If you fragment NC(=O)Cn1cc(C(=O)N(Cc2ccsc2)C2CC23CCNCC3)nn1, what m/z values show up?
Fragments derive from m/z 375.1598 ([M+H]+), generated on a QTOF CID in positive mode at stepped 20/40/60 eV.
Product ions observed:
strong (>30%): 97.011 [C5H5S+] 375.161 [C17H23N6O2S+]
medium (5-30%): 108.081 [C7H10N+] 110.097 [C7H12N+]
weak (<5%): 99.007 136.022 [C7H6NS+] 206.100 [C12H16NS+] 249.106 [C13H17N2OS+] 277.141 [C12H17N6O2+]
Ion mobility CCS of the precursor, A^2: 192.7
